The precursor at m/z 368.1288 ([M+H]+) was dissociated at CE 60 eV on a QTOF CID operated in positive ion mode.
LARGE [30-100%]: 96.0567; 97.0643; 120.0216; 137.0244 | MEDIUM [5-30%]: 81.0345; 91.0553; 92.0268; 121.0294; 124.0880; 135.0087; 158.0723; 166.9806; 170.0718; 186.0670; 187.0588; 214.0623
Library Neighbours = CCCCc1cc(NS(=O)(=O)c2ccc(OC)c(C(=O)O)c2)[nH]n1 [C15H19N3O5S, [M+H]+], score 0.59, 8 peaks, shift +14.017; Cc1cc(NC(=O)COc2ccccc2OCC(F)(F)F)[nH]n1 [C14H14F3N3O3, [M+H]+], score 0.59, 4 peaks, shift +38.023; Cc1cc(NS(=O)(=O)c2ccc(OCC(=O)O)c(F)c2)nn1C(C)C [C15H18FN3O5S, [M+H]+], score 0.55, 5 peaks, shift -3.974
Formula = C16H21N3O5S
Precursor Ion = C16H22N3O5S+
Groups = carboxylic acid, sulfonamide, benzene ring, pyrazole
Smiles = CCOc1ccc(S(=O)(=O)Nc2cc(C)n(C(C)C)n2)cc1C(=O)O
